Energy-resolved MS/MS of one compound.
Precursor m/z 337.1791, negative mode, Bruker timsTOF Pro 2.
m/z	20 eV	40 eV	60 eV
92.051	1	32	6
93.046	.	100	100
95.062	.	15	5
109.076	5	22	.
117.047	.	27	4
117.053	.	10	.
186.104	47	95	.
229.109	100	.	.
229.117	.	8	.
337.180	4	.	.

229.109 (C12H13N4O-) is most intense at low collision energy but is overtaken by 93.046 (C5H5N2-) at high collision energy.
State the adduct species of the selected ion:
[M-H]-
Major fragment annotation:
229.109 C12H13N4O-; 109.076 C6H9N2-; 95.062 C5H7N2-; 93.046 C5H5N2-; 92.051 C6H6N-
Suggest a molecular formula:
C18H22N6O
2D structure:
c1(C(C)C)c(C(=O)NCc2nc(C)c(C)[nH]2)cnn1-c1ccccn1
